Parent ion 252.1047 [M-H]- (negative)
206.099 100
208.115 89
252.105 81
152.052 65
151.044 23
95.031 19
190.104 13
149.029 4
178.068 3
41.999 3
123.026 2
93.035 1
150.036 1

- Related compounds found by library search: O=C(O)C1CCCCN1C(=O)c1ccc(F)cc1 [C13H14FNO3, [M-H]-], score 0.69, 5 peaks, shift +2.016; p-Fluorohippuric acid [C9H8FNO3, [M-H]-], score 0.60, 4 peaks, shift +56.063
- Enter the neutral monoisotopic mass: 253.1114
- What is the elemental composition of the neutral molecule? C13H16FNO3
- Major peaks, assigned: 208.115 C12H15FNO-, 206.099 C12H13FNO-, 152.052 C8H7FNO-, 151.044 C8H6FNO-, 95.031 C6H4F-
- Losses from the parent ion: CO2 (carbon dioxide) to 208.115, CH2O2 (formic acid (or H2O + CO)) to 206.099
- Putative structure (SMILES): CCC(C)N(CC(=O)O)C(=O)c1ccc(F)cc1
- Instrument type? Orbitrap ID-X
- CE: 20% (normalized)
